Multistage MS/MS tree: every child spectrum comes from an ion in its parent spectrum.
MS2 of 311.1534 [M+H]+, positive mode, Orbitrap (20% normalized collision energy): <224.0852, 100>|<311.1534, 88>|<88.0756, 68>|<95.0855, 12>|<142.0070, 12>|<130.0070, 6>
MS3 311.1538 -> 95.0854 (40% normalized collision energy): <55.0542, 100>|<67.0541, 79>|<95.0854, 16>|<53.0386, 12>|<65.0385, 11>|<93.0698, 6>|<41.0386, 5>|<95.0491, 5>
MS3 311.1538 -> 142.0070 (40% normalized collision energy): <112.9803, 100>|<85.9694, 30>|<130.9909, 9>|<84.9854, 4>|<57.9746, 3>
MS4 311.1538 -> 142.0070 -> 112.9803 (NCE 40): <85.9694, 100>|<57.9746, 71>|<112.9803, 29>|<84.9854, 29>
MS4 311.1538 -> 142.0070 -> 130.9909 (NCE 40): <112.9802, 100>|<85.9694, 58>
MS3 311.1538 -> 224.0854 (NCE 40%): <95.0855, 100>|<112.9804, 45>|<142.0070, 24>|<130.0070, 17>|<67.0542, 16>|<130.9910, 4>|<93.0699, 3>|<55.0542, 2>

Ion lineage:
C14H23N4O2S+ -(C7H12N4O2S)-> C7H11+
C14H23N4O2S+ -(C10H19NO)-> C4H4N3OS+ -(CH3N)-> C3HN2OS+
C14H23N4O2S+ -(C4H9NO)-> C10H14N3OS+
1. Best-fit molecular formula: C14H22N4O2S
2. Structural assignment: O=C(NCC1(N2CCOCC2)CCCCC1)c1cnsn1
